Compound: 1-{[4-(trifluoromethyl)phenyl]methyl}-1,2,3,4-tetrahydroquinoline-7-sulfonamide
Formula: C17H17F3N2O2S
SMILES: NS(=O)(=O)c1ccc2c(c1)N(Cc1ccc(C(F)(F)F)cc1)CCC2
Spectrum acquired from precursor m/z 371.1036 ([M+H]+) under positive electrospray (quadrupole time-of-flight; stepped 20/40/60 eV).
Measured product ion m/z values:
109.045	124
130.066	129
132.081	330
159.042	598
211.054	518
212.062	999
291.124	447
371.105	317
CCS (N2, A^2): 183.3
